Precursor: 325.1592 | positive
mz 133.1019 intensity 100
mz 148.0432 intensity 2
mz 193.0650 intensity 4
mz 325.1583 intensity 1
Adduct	[M+H]+
Formula	C16H24N2O3S
Smiles	Cc1ccc(C(C)NC(=O)CN2CCS(=O)(=O)CC2)cc1C
Instrument	Bruker timsTOF Pro 2
Collision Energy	20 eV
